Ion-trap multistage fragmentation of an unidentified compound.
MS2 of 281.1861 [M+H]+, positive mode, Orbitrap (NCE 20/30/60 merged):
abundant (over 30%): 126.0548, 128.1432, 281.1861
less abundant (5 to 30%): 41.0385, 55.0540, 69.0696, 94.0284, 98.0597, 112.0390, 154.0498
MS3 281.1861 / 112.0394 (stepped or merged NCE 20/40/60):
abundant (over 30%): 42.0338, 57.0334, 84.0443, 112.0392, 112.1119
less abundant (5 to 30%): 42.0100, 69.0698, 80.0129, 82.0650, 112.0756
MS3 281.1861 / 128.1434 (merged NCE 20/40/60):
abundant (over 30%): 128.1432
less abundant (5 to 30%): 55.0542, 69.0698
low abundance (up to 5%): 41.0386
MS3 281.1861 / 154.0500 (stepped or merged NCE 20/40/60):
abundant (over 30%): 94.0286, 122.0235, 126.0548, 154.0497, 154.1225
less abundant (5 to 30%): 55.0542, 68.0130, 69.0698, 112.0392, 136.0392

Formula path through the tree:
C15H25N2O3+, minus C10H19NO gives C5H6NO2+
C15H25N2O3+, minus C7H7NO3 gives C8H18N+
C15H25N2O3+, minus C8H17N gives C7H8NO3+
1. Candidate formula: C15H24N2O3
2. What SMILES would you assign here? CCC1CCCN(C(=O)CCc2cc(OC)no2)CC1
3. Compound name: 1-(4-ethylazepan-1-yl)-3-(3-methoxy-1,2-oxazol-5-yl)propan-1-one
